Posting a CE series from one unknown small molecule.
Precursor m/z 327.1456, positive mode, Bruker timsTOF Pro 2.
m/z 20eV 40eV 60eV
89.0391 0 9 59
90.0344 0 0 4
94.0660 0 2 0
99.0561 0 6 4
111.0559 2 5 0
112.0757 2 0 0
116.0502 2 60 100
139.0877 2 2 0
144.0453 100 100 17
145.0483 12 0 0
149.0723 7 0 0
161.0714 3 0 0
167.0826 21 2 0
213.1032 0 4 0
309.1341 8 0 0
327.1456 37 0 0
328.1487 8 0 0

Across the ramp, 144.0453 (C9H6NO+) is the base peak at the low end and 116.0502 (C8H6N+) at the high end.
adduct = [M+H]+
formula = C17H18N4O3
smiles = Cc1cc(C#N)ccc1C(=O)NC1COCC1Oc1cnn(C)c1
